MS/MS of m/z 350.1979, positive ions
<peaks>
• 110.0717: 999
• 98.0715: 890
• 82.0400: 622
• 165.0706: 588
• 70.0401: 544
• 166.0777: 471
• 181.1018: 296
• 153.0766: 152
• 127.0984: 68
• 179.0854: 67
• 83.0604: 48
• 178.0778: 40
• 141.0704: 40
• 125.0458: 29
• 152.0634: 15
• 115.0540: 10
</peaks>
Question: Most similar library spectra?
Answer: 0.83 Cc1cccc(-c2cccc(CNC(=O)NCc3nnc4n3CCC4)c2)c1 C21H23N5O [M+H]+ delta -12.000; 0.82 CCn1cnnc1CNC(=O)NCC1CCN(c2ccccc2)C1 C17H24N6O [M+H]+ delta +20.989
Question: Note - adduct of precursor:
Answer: [M+H]+
Question: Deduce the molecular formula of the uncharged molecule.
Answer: C20H23N5O
Question: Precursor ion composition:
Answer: C20H24N5O+
Question: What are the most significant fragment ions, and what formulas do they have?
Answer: 110.0717 C5H8N3+; 98.0715 C4H8N3+; 82.0400 C3H4N3+
Question: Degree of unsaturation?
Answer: 12
Question: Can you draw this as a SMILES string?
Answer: CCn1cnnc1CNC(=O)NCc1cccc(-c2cccc(C)c2)c1
Question: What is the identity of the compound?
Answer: 3-[(4-ethyl-4H-1,2,4-triazol-3-yl)methyl]-1-({3'-methyl-[1,1'-biphenyl]-3-yl}methyl)urea
Question: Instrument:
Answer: Bruker timsTOF Pro 2
Question: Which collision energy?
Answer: 60 eV
Question: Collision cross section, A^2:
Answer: 183.9
